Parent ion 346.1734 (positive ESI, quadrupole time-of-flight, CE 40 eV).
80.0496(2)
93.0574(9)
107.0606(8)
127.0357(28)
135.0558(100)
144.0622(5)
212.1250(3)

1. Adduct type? [M+H]+
2. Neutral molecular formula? C19H21F2N3O
3. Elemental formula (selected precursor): C19H22F2N3O+
4. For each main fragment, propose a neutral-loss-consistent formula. 144.0622 C7H8F2N+, 135.0558 C7H7N2O+, 127.0357 C7H5F2+, 107.0606 C6H7N2+, 93.0574 C6H7N+
5. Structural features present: urea, benzene ring, pyridine, aryl fluoride
6. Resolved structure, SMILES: O=C(NCc1ccncc1)N(Cc1cc(F)ccc1F)C1CCCC1
7. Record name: 3-cyclopentyl-3-[(2,5-difluorophenyl)methyl]-1-[(pyridin-4-yl)methyl]urea
